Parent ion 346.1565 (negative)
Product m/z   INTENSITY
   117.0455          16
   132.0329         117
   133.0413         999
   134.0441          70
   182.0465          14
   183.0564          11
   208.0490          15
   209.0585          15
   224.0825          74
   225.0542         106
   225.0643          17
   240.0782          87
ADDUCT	[M-H]-
FORMULA	C21H21N3O2
FRAGMENTS	240.0782 C13H10N3O2-, 225.0542 C12H7N3O2-, 224.0825 C13H10N3O-, 133.0413 C7H5N2O-, 132.0329 C7H4N2O-
GROUPS	amide; aniline nitrogen; benzene ring; pyridine
SMILES	Cn1cc(C(=O)Nc2ccccc2NCc2ccccc2C)ccc1=O
INSTRUMENT	Bruker timsTOF Pro 2
COLLISION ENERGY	60 eV
CCS	189.4
